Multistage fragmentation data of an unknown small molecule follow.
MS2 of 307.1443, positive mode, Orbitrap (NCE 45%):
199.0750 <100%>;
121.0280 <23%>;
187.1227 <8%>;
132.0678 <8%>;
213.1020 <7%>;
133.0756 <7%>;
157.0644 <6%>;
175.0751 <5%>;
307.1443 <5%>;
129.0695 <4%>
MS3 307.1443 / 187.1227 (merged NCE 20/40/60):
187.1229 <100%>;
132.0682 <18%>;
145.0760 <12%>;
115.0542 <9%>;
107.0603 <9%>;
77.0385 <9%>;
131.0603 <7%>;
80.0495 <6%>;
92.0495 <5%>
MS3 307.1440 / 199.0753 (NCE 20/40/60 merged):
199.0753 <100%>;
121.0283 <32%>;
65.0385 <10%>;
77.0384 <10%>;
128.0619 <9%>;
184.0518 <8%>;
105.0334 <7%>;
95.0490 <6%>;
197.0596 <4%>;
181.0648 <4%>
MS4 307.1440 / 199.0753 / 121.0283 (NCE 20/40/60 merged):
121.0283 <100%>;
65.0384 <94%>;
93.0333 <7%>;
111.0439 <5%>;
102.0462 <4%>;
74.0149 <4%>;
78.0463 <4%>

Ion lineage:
C19H19N2O2+, minus C7H4O2 gives C12H15N2+
C19H19N2O2+, minus C6H8N2 gives C13H11O2+, minus C6H6 gives C7H5O2+
Adduct: [M+H]+
Formula: C19H18N2O2
Smiles: C12=C(Nc3ccccc3N)CCCC1Oc1ccccc1C2=O
